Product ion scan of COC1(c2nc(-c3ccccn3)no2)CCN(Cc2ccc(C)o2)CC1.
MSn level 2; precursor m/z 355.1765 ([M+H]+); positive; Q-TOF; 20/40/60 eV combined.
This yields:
productMz=95.050 y=100 assignment=C6H7O+
productMz=261.136 y=28 assignment=C13H17N4O2+
productMz=229.109 y=9 assignment=C12H13N4O+
productMz=114.092 y=3 assignment=C6H12NO+
productMz=355.177 y=3 assignment=C19H23N4O3+
CCS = 183.1
